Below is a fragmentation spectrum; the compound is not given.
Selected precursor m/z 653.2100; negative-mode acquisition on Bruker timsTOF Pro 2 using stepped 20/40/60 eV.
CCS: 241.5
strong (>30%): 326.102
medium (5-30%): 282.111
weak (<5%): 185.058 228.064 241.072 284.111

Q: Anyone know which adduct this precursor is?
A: [2M-H]-
Q: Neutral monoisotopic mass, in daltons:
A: 327.1082
Q: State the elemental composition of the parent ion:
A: C32H31F6N2O6-
Q: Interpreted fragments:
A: 282.111 C15H15F3NO-; 185.058 C10H8F3-
Q: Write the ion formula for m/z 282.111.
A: C15H15F3NO-
Q: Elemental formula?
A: C16H16F3NO3
Q: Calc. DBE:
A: 8
Q: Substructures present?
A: carboxylic acid, amide, benzene ring, pyrrolidine, trifluoromethyl
Q: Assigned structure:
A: O=C(O)C1CCN(C(=O)C2CC2c2ccc(C(F)(F)F)cc2)C1
